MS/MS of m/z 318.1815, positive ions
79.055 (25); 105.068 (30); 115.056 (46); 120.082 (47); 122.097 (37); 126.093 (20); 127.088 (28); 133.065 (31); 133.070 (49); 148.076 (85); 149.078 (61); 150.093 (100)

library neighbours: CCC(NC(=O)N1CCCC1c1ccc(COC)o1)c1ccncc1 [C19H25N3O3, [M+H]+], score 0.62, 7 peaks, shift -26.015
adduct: [M+H]+
neutral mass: 317.1739
candidate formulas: C17H23N3O3 (+0.9 ppm), C15H25F2N3S (+1.6 ppm), C15H22F3N3O (+8.6 ppm); 23 CHNOPSFCl formulas within 10 ppm
formula: C17H23N3O3
fragments: 150.093 C9H12NO+, 148.076 C9H10NO+, 120.082 C8H10N+
smiles: CC(=O)N1CCC(NC(=O)N2CCC=C(c3ccco3)C2)CC1
instrument: Bruker timsTOF Pro 2
collision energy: 40 eV
ccs: 175.9
